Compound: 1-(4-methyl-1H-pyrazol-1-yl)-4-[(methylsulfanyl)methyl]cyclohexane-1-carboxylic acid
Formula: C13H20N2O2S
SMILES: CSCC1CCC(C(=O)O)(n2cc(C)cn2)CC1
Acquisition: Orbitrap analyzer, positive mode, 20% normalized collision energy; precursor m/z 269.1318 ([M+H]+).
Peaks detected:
MZ 61.011 INT 3 [C2H5S+]
MZ 83.060 INT 100 [C4H7N2+]
MZ 93.070 INT 17 [C7H9+]
MZ 141.073 INT 36 [C8H13S+]
MZ 169.068 INT 14 [C9H13OS+]
MZ 187.079 INT 47 [C9H15O2S+]
MZ 223.126 INT 67 [C12H19N2S+]
MZ 269.132 INT 50 [C13H21N2O2S+]
